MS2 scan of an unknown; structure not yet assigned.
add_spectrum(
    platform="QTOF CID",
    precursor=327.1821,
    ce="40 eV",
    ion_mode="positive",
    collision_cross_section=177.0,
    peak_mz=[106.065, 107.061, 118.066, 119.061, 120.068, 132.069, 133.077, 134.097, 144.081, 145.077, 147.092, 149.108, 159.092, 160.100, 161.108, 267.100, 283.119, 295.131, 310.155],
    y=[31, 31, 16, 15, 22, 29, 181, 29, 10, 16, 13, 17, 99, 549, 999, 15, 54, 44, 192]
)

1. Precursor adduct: [M+H]+
2. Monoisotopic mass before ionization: 326.1743
3. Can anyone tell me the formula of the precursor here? C18H23N4O2+
4. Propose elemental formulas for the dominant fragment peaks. 310.155 C18H20N3O2+; 295.131 C17H17N3O2+; 283.119 C15H15N4O2+; 161.108 C10H13N2+; 160.100 C10H12N2+; 159.092 C10H11N2+; 133.077 C8H9N2+; 107.061 C6H7N2+
5. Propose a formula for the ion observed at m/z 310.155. C18H20N3O2+
6. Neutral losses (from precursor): H3N (ammonia) to 310.155
7. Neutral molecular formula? C18H22N4O2
8. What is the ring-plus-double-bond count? 10
9. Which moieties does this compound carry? amide, methoxy, aniline nitrogen, benzene ring, pyridine, pyrrolidine
10. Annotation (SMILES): COc1ccc(C(N)=O)cc1NCc1ccc(N2CCCC2)nc1
